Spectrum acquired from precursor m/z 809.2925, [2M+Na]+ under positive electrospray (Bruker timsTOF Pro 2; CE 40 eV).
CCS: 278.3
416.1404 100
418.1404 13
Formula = C22H23N3O2S
